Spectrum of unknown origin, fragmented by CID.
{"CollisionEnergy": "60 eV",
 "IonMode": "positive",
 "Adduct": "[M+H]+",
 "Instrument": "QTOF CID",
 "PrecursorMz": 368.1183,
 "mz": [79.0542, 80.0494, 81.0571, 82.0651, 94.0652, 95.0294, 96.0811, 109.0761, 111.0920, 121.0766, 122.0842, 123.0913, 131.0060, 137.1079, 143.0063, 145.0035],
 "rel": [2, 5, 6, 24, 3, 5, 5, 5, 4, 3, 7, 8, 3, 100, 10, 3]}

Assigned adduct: [M+H]+. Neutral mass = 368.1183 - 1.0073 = 367.1110 Da.
Mass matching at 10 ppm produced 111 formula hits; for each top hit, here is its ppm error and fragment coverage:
C13H20F3N5S2 -0.5 ppm, 100%
C15H18FN5O3S -1.1 ppm, 100%
C15H15F6N3O -2.5 ppm, 100%
C17H19ClFN3O3 +3.1 ppm, 100%
C16H19FN3O4P +3.5 ppm, 100%
Tie-break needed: C17H19ClFN3O3 = C13H20F3N5S2 on fragment coverage. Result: C17H19ClFN3O3 (+3.1 ppm, RDBE 9).
Assigned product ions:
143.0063 C7H5ClF+, loss of C10H15N3O3
137.1079 C8H13N2+, loss of C9H7ClFNO3
123.0913 C7H11N2+, loss of C10H9ClFNO3
122.0842 C7H10N2+, loss of C10H10ClFNO3
109.0761 C6H9N2+, loss of C11H11ClFNO3
95.0294 C6H4F+, loss of C11H16ClN3O3
80.0494 C5H6N+, loss of C12H14ClFN2O3
Putative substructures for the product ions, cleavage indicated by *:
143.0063 *C(*)c1ccc(Cl)c(F)c1
137.1079 *C(C)c1c(C)nn(C)c1C
109.0761 *c1c(C)nn(C)c1C
95.0294 *c1ccc(*)c(F)c1
The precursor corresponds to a C17H19ClFN3O3 species with structure Cc1nn(C)c(C)c1C(C)C(=O)NC(C(=O)O)c1ccc(Cl)c(F)c1.
